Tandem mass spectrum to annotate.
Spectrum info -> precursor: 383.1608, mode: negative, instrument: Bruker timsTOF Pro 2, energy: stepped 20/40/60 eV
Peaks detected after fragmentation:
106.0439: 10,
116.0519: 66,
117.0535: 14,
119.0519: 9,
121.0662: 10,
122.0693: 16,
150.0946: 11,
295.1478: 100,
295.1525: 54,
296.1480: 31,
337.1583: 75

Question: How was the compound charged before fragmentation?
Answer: [M+HCOO]-
Question: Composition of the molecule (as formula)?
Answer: C20H22N2O3
Question: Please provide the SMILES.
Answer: COc1cc(C)cc(CNC(=O)C2Cc3ccccc3N2C(C)=O)c1
